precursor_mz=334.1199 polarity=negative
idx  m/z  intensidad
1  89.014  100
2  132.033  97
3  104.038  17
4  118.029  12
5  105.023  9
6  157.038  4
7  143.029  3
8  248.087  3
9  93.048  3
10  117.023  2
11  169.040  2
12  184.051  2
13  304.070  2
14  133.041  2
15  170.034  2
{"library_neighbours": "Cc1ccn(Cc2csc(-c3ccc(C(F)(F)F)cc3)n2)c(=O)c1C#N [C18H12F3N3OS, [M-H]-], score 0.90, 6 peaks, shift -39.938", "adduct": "[M-H]-", "formula": "C19H17N3O3", "fragments": "132.033 C7H4N2O-, 118.029 C7H4NO-, 105.023 C6H3NO-, 104.038 C6H4N2-, 89.014 C5HN2-", "smiles": "n1c(Cn2ccc(C)c(C#N)c2=O)coc1-c1ccc(OCC)cc1", "instrument": "Bruker timsTOF Pro 2", "collision_energy": "60 eV", "ccs": "192.9"}
